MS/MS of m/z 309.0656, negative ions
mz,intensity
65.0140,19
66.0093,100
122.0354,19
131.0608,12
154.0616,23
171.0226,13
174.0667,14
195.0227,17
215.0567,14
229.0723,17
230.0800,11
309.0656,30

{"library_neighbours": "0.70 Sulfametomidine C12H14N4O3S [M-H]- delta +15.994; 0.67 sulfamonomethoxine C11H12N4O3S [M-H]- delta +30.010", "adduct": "[M-H]-", "formula": "C12H14N4O4S", "fragments": "171.0226 C6H7N2O2S-; 154.0616 C6H8N3O2-; 122.0354 C5H4N3O-", "rdbe": "8", "class": "Benzenoids > Benzene and substituted derivatives > Benzenesulfonamides", "name": "sulfadimethoxine", "smiles": "O(C)c1cc(NS(=O)(=O)c2ccc(N)cc2)nc(OC)n1", "instrument": "Orbitrap ID-X", "collision_energy": "NCE 45"}
